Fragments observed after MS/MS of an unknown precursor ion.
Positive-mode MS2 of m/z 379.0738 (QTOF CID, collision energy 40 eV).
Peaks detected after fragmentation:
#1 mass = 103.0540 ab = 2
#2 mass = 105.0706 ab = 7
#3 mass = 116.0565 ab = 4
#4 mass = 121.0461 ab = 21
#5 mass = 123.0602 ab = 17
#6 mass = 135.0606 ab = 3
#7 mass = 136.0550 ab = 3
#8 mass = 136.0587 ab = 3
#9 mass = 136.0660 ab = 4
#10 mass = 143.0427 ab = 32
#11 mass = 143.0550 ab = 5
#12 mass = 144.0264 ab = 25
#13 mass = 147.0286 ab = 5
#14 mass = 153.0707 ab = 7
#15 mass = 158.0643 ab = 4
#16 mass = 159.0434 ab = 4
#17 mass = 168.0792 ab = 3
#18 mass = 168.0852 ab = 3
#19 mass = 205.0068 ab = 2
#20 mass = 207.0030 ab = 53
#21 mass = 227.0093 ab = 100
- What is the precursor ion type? [M+H]+
- Molecular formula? C15H14F4N2O3S
- Putative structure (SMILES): COCC(NS(=O)(=O)c1ccc(C(F)(F)F)nc1)c1ccc(F)cc1
- Title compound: N-[1-(4-fluorophenyl)-2-methoxyethyl]-6-(trifluoromethyl)pyridine-3-sulfonamide
